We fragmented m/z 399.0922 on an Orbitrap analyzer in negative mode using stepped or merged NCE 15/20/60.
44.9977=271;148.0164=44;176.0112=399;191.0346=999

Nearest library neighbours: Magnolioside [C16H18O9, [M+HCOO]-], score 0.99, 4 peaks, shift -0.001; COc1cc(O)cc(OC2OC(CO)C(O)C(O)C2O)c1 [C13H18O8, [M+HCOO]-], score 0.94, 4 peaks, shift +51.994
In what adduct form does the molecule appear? [M+HCOO]-
Neutral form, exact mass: 354.0951
Predicted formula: C16H18O9
From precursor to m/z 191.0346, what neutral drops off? C7H12O7
Can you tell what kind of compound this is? Coumarin glycosides
npclassifier: Shikimates and Phenylpropanoids; Coumarins
Structure, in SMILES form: COc1cc2ccc(=O)oc2cc1OC1OC(CO)C(O)C(O)C1O
Proposed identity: Scopolin
Organism(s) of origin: Murraya paniculata, Artemisia iwayomogi, Artemisia gmelinii, Salsola laricifolia, among others
